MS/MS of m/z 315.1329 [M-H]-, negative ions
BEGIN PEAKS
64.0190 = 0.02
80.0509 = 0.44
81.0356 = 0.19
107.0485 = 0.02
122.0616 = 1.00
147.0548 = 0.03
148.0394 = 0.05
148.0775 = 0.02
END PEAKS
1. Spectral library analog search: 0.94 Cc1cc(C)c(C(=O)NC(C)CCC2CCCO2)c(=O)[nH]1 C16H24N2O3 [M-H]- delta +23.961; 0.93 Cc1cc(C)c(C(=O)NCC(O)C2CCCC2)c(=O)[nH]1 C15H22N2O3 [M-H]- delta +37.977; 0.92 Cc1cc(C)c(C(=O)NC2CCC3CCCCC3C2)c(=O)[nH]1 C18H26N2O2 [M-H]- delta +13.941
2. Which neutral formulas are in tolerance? C15H19F3N2O2 (+1.0 ppm), C18H21FN2S (-2.4 ppm), C11H26FN2O3PS (+5.1 ppm), C17H26ClFS (-8.2 ppm), C10H26ClN4O3P (-9.3 ppm); 43 CHNOPSFCl formulas within 10 ppm
3. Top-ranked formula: C15H19F3N2O2
4. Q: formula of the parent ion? C15H18F3N2O2-
5. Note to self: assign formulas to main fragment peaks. 148.0394 C8H6NO2-; 122.0616 C7H8NO-; 80.0509 C5H6N-
6. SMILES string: Cc1cc(C)c(C(=O)N(CCC(F)(F)F)CC2CC2)c(=O)[nH]1
7. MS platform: Bruker timsTOF Pro 2
8. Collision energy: 60 eV
9. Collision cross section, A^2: 170.4
